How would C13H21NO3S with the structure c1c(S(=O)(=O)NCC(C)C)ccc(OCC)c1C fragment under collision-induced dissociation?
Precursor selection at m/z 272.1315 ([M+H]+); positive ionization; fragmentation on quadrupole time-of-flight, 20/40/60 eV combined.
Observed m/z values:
+++ (30-100%): 91.0544 135.0809 199.0431 | ++ (5-30%): 77.0387 78.0464 79.0544 105.0336 105.0698 106.0414 107.0488 115.0546 123.0444 151.0760 201.0395 | + (0-5%): 107.0859
Collision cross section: 165.0
